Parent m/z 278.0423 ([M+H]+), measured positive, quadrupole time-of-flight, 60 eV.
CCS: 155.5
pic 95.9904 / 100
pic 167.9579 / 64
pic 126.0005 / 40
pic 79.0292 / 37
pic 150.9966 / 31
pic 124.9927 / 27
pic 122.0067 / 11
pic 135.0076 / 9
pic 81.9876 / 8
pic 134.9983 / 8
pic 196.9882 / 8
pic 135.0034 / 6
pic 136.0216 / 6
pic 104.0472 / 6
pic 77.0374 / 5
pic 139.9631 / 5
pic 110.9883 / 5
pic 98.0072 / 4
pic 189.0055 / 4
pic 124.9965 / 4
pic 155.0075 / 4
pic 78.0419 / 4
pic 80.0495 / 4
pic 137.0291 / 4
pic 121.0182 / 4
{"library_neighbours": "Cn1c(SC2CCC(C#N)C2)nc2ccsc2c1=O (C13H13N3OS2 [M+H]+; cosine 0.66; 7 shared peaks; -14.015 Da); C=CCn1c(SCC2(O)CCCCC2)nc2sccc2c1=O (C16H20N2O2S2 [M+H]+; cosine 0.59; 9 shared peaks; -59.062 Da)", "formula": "C12H11N3OS2", "precursor_ion": "C12H12N3OS2+", "rdbe": "9", "name": "3-{[4-oxo-3-(prop-2-en-1-yl)-3H,4H-thieno[2,3-d]pyrimidin-2-yl]sulfanyl}propanenitrile", "smiles": "C=CCn1c(SCCC#N)nc2sccc2c1=O"}
